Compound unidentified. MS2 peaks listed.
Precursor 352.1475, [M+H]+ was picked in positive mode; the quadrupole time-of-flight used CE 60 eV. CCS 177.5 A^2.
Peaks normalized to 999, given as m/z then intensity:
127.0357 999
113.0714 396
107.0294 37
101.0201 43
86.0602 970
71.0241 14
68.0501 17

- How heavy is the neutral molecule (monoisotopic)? 351.1394
- Precursor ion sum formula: C17H20F2N3O3+
- Which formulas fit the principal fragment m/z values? 127.0357 C7H5F2+, 113.0714 C5H9N2O+, 107.0294 C7H4F+, 86.0602 C4H8NO+
- The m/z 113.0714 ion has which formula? C5H9N2O+
- Assign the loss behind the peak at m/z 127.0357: C10H15N3O3
- Deduce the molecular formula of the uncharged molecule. C17H19F2N3O3
- double_bond_equivalents: 9
- Which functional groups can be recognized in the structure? amide; benzene ring; morpholine; aryl fluoride
- Annotated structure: CC(C)c1nnc(C2COCCN2C(=O)Cc2ccc(F)cc2F)o1
